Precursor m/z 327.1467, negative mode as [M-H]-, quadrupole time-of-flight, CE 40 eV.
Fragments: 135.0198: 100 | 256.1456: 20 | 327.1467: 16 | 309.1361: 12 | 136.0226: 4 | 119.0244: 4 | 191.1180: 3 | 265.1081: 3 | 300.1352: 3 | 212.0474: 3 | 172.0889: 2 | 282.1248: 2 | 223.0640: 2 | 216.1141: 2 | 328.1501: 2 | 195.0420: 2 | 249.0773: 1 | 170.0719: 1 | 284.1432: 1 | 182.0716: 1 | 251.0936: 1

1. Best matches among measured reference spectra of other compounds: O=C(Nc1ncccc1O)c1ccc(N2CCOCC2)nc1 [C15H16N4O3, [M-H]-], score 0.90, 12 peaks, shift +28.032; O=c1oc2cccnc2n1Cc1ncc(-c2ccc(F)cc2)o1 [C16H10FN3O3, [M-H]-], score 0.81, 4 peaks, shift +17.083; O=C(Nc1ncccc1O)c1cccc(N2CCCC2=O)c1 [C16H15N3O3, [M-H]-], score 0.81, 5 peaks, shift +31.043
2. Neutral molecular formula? C17H20N4O3
3. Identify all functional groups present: amide; pyridine; morpholine
4. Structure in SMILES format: CC1CN(c2ccc(C(=O)Nc3ncccc3O)cn2)CC(C)O1
